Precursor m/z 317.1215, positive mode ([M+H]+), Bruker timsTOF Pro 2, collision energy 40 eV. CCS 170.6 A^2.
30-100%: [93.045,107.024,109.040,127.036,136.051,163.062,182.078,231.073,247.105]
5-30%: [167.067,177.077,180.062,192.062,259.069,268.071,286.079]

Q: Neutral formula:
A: C16H14F2N4O
Q: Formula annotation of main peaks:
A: 182.078 C10H10F2N+, 163.062 C7H7N4O+, 127.036 C7H5F2+
Q: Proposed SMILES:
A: Cc1noc2ncnc(N3CCC(c4c(F)cccc4F)C3)c12
